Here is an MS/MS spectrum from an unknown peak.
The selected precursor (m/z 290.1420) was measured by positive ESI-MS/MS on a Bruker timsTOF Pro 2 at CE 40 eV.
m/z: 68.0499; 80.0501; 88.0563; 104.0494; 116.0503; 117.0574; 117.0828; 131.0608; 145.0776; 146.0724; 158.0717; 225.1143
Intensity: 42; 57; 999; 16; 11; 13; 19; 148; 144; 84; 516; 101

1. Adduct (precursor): [M+H]+
2. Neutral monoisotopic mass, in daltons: 289.1339
3. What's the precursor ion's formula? C14H17FN5O+
4. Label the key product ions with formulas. 158.0717 C9H8N3+, 145.0776 C6H10FN2O+, 88.0563 C4H7FN+
5. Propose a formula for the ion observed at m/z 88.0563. C4H7FN+
6. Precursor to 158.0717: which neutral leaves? C5H9FN2O
7. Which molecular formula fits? C14H16FN5O
8. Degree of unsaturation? 9
9. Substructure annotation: amide, tertiary amine, benzene ring, pyrrolidine
10. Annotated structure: NC(=O)C1CC(F)CN1Cc1ncnn1-c1ccccc1
